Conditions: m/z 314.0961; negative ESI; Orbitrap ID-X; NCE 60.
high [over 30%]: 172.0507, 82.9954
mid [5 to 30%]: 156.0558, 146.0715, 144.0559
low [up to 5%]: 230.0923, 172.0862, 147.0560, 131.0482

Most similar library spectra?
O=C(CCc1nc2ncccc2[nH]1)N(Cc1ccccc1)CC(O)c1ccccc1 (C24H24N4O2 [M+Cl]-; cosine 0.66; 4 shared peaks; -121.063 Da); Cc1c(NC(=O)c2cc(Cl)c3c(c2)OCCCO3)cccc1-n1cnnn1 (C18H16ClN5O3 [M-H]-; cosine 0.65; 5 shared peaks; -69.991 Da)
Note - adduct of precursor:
[M-H]-
Mass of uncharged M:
315.1041
Formula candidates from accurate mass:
C15H19ClFNO3 (-1.2 ppm), C11H17F4N3OS (+1.7 ppm), C16H17N3O2S (-2.4 ppm); 24 CHNOPSFCl formulas within 5 ppm
Neutral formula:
C16H17N3O2S
Label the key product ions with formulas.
172.0507 C9H6N3O-; 156.0558 C9H6N3-; 146.0715 C8H8N3-; 144.0559 C8H6N3-; 131.0482 C7H5N3-; 82.9954 C4H3S-
Which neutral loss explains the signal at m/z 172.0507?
C7H10OS
Predicted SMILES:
O=C(Cn1c(NCCCO)nc2ccccc21)c1cccs1
